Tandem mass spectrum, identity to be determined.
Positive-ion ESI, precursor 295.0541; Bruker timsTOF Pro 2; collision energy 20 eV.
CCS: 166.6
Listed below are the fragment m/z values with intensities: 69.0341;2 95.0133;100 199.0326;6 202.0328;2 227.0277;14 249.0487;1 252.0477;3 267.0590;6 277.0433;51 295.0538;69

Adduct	[M+H]+
Neutral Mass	294.0463
Precursor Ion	C16H11N2O2S+
Fragments	277.0433 C16H9N2OS+; 267.0590 C15H11N2OS+; 227.0277 C12H7N2OS+; 199.0326 C11H7N2S+; 95.0133 C5H3O2+
Neutral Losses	H2O (water) to 277.0433, CO (carbon monoxide) to 267.0590
Formula	C16H10N2O2S
Rdbe	13
Groups	amide, nitrile, benzene ring, furan, thiophene
Smiles	N#Cc1cc(-c2ccccc2)sc1NC(=O)c1ccco1
